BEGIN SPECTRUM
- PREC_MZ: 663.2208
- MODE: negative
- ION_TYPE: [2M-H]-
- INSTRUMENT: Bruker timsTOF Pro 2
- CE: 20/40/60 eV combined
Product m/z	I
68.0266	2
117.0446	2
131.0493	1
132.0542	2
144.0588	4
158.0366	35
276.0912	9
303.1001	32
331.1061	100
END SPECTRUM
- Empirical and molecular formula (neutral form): C16H12N8O
- Assign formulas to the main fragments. 331.1061 C16H11N8O-
- What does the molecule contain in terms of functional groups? amide, benzene ring
- Molecular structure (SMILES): O=C(Nc1cccc(-n2cnnn2)c1)c1ccc(-n2cncn2)cc1
